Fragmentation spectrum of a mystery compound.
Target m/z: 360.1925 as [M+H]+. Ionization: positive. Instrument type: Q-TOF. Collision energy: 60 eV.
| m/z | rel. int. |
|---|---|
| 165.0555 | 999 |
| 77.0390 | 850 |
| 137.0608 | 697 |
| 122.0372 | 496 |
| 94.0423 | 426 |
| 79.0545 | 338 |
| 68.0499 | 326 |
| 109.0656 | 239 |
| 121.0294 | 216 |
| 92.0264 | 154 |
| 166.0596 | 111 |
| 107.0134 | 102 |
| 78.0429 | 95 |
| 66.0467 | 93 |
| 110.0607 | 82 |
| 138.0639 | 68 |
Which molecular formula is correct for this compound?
C19H25N3O4
Functional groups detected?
amide; methoxy; tertiary amine; benzene ring; piperazine
Please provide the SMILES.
c1(OC)cc(C(=O)N2CCN(Cc3c(C)noc3C)CC2)ccc1OC
